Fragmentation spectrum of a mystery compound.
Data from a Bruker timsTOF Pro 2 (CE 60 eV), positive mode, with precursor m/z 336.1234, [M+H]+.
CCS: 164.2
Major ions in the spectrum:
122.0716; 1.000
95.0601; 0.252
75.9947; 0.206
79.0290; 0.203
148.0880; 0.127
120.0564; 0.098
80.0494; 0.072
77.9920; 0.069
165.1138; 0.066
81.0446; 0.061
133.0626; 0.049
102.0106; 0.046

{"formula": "C15H18ClN5O2", "smiles": "Cc1noc(Cl)c1CCC(=O)N1CCN(c2cnccn2)CC1"}
